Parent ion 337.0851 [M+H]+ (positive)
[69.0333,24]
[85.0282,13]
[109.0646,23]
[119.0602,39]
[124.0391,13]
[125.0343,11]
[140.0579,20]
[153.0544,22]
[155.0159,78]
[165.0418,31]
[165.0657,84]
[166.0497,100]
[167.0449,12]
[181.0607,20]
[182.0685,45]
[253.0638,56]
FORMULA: C15H16N2O5S
GROUPS: ketone; sulfonamide; benzene ring
SMILES: O=S(=O)(NNc1oc(C)cc(=O)c1C(C)=O)c1ccc(C)cc1
INSTRUMENT: Orbitrap ID-X
COLLISION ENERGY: 30% (normalized)
